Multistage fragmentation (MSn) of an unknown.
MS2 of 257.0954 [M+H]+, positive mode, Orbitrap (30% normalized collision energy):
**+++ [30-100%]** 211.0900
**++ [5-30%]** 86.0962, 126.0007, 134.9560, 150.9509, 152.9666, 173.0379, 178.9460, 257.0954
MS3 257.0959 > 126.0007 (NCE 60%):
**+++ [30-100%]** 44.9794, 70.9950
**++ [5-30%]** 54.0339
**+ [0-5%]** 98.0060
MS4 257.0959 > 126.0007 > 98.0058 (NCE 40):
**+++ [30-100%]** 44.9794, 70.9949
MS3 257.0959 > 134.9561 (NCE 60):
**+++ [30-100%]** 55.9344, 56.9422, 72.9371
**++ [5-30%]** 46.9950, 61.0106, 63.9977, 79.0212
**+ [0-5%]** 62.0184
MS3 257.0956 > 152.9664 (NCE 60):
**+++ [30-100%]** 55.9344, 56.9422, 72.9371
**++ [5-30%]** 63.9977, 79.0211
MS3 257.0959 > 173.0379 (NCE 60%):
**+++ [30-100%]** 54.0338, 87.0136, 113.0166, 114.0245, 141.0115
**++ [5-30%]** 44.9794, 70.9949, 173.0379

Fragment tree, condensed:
C11H17N2O3S+ -(C6H13NO2)-> C5H4NOS+ -(CO)-> C4H4NS+
C11H17N2O3S+ -(C5H8O)-> C6H9N2O2S+
FORMULA: C11H16N2O3S
SMILES: Cc1ncsc1C(=O)NC(C(=O)O)C(C)(C)C
